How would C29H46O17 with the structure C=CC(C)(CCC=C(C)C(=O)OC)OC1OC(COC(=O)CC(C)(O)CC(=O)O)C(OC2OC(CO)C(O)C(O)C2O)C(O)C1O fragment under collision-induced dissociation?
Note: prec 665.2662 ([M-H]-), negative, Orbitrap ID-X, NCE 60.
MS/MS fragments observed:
57.0342 47 C3H5O-
59.0135 100 C2H3O2-
71.0135 66 C3H3O2-
73.0292 23 C3H5O2-
83.0136 12 C4H3O2-
85.0292 39 C4H5O2-
89.0242 23 C3H5O3-
95.0499 21 C6H7O-
101.0241 57 C4H5O3-
113.0242 23 C5H5O3-
125.0246 13 C6H5O3-
